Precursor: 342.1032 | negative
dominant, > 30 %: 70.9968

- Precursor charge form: [M-H]-
- neutral_monoisotopic_mass: 343.1103
- Candidate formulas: C16H17N5O2S (+0.5 ppm), C12H20ClF2N3O4 (-1.6 ppm), C11H20F3N5S2 (-2.2 ppm), C13H23F2NO3S2 (+5.1 ppm), C12H17N5O7 (-6.8 ppm); 67 CHNOPSFCl formulas within 10 ppm
- Which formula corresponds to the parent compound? C16H17N5O2S
- Predicted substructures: amide, furan, thiazole
- Propose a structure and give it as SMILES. Cc1ccc(-c2nc(C)c(C(=O)NCc3nnc4n3CCC4)s2)o1
- Instrument: Bruker timsTOF Pro 2
- CE: 60 eV
- CCS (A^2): 190.1
